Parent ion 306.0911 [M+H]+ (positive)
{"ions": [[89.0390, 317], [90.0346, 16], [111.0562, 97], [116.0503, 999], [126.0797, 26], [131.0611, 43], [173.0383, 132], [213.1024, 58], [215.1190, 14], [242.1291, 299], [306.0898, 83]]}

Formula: C14H15N3O3S
Smiles: CC(C)c1cc(NS(=O)(=O)Cc2ccc(C#N)cc2)no1
Instrument: Bruker timsTOF Pro 2
Collision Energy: stepped 20/40/60 eV
Ccs: 166.7
